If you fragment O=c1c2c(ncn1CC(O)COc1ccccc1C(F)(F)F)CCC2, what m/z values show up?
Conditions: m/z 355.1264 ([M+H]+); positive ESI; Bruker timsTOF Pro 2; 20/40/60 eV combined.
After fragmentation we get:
355.128 100
137.071 62
110.061 34
315.115 22
82.066 10
109.077 10
131.050 8
193.097 6
CCS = 170.9
